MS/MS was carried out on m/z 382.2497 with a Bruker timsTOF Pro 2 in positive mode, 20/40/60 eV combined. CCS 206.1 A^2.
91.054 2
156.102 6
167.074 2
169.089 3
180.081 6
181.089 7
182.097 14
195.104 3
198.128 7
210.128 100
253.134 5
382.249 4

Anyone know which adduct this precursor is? [M+H]+
MolecularFormula: C23H31N3O2
What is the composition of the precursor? C23H32N3O2+
Does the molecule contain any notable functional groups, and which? alcohol; aniline nitrogen; urea; benzene ring; pyrrolidine
Please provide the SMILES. C(=O)(NCc1ccc(N(CC)c2ccccc2)cc1)N1CC(C)C(C)(CO)C1
